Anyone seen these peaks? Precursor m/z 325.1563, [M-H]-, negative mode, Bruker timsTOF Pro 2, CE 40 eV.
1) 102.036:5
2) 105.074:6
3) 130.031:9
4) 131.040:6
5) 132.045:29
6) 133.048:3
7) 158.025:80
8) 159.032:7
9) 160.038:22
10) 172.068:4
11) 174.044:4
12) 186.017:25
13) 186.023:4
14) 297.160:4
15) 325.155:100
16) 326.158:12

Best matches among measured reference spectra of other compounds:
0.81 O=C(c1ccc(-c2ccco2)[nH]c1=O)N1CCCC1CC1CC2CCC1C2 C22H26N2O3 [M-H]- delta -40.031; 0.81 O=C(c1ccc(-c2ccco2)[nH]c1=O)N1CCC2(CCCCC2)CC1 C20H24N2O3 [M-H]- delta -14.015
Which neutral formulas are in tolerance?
C11H24ClFN6O2 (+0.8 ppm), C19H22N2O3 (+1.6 ppm), C9H20F2N8O3 (+2.9 ppm), C10H27N6O2PS (-5.5 ppm), C14H31ClN2S2 (+5.7 ppm); 39 CHNOPSFCl formulas within 10 ppm
What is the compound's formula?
C19H22N2O3
Major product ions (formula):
160.038 C9H6NO2-, 158.025 C9H4NO2-, 132.045 C8H6NO-
Which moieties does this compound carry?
amide; pyridine; pyrrolidine; furan
Compound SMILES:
CC1CC2CCCCC2N1C(=O)c1ccc(-c2ccco2)[nH]c1=O
